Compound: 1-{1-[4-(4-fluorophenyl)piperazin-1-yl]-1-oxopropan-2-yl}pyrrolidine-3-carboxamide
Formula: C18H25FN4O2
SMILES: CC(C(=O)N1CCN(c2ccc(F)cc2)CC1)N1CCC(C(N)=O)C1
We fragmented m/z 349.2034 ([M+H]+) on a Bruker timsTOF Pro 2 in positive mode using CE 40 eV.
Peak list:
{"mz": [141.103,96.081,124.076,98.060], "intensity": [1000,149,112,24], "ann": ["C7H13N2O+","C6H10N+","C7H10NO+","C5H8NO+"]}
CCS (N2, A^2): 189.1
